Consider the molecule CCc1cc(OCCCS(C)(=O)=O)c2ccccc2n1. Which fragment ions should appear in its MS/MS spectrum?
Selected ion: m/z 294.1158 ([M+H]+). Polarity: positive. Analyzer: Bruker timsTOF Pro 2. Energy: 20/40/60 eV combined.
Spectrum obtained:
m=65.006 i=2 [CH5OS+]
m=78.985 i=6 [CH3O2S+]
m=121.032 i=100 [C4H9O2S+]
m=123.029 i=6
m=159.068 i=5 [C10H9NO+]
m=174.092 i=6 [C11H12NO+]
m=294.116 i=23 [C15H20NO3S+]
Collision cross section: 165.5
